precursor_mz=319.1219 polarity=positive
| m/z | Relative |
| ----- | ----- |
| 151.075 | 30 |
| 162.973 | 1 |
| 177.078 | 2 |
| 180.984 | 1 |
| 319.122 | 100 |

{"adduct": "[M+H]+", "candidate_formulas": "C15H18N4O2S (-1.3 ppm), C13H12F2N8 (-2.1 ppm), C17H19ClN2O2 (+3.5 ppm); 28 CHNOPSFCl formulas within 5 ppm", "formula": "C15H18N4O2S", "fragments": "151.075 C9H11O2+", "smiles": "COc1ccc(Cc2nn3c(C(C)C)nnc3s2)cc1OC", "name": "6-(3,4-dimethoxybenzyl)-3-isopropyl[1,2,4]triazolo[3,4-b][1,3,4]thiadiazole", "instrument": "Orbitrap ID-X", "collision_energy": "20% (normalized)"}
